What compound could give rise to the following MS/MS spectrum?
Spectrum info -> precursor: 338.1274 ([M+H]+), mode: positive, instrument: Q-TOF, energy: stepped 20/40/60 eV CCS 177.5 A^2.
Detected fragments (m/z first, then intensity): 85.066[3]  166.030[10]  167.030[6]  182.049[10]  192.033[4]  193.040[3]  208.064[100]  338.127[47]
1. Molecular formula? C16H20ClN3O3
2. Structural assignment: CC(OCC1CCCO1)C(=O)Nc1nc2cc(Cl)ccc2n1C
